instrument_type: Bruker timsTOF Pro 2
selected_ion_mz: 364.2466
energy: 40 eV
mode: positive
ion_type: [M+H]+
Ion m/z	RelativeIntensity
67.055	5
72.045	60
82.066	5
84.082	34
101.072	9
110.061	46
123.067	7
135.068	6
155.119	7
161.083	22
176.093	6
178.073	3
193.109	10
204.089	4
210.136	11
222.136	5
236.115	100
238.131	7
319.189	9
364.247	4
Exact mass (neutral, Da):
363.2383
Formula:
C17H29N7O2
Total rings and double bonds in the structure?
7
So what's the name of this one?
rac-4-{[(3R,4S)-1-(2-aminopyrimidin-4-yl)-4-methoxypyrrolidin-3-yl]amino}-N,N-dimethylpiperidine-1-carboxamide
Canonical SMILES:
C1CC(NC2CN(c3ccnc(N)n3)CC2OC)CCN1C(=O)N(C)C
